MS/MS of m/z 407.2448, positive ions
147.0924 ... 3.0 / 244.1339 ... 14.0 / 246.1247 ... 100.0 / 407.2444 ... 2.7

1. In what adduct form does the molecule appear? [M+H]+
2. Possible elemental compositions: C24H30N4O2 (+1.6 ppm), C15H33F3N4O5 (-6.8 ppm), C14H34N10S2 (-8.4 ppm); 55 CHNOPSFCl formulas within 10 ppm
3. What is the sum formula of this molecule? C24H30N4O2
4. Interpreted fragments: 246.1247 C13H16N3O2+, 244.1339 C15H18NO2+
5. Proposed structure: Cc1cc(C)c2c(c1)N(C(=O)CCC(=O)N1CCN(c3ccccn3)CC1)CCC2
6. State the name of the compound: 1-(5,7-dimethyl-1,2,3,4-tetrahydroquinolin-1-yl)-4-[4-(pyridin-2-yl)piperazin-1-yl]butane-1,4-dione
7. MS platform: Bruker timsTOF Pro 2
8. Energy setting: 20 eV
9. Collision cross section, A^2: 191.8
